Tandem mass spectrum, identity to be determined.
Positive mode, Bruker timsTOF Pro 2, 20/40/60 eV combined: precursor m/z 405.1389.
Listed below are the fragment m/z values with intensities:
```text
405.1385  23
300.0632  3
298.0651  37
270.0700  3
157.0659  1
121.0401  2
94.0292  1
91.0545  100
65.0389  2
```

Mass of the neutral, [M+H]+ basis: 405.1389 - 1.0073 = 404.1316 Da
170 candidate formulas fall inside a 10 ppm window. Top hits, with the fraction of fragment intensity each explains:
C16H26Cl2N6S -0.1 ppm, 100%
C15H20N10S2 +0.6 ppm, 100%
C17H15F3N8O -1.2 ppm, 100%
C22H20N4O2S +2.3 ppm, 100%
Coverage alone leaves C22H20N4O2S and C15H20N10S2 tied. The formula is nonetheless C22H20N4O2S (+2.3 ppm, RDBE 15).
Consistent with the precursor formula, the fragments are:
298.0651 C15H12N3O2S+, loss of C7H9N
91.0545 C7H7+, loss of C15H14N4O2S; benzyl/tropylium
Interpreted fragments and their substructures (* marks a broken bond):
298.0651 *C(=O)CSc1nnc(-c2ccco2)n1Cc1ccccc1
91.0545 *Cc1ccccc1
Output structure CN(C(=O)CSc1nnc(-c2ccco2)n1Cc1ccccc1)c1ccccc1, formula C22H20N4O2S.
